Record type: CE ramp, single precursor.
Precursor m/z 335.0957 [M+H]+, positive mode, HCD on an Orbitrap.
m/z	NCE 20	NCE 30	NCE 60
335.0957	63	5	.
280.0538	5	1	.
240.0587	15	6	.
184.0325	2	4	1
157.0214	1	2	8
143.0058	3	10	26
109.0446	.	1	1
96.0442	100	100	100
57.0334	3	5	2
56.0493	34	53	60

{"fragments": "240.0587 C12H12ClFNO+; 143.0058 C7H5ClF+; 96.0442 C5H6NO+; 56.0493 C3H6N+", "formula": "C17H16ClFN2O2", "smiles": "O=C(CCc1ccc(F)c(Cl)c1)N1CC(Oc2ccncc2)C1"}
